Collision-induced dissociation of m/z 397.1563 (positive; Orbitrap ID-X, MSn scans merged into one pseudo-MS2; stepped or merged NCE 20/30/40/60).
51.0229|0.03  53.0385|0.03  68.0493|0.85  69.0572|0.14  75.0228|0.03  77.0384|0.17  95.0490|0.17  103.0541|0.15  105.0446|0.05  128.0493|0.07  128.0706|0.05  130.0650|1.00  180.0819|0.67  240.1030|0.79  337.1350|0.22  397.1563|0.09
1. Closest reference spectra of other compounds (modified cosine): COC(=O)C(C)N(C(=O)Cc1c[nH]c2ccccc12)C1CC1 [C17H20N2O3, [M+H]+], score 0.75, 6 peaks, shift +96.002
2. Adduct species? [M+H]+
3. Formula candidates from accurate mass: C22H21FN2O4 (+1.2 ppm), C17H25ClN6OS (-2.2 ppm), C21H26ClFO4 (-3.4 ppm), C12H27F3N4O3S2 (+3.4 ppm), C16H22FN6O3P (+3.8 ppm); 64 CHNOPSFCl formulas within 5 ppm
4. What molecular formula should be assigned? C22H21FN2O4
5. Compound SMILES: COC(=O)C1CC(Oc2ccccc2F)CN1C(=O)Cc1c[nH]c2ccccc12
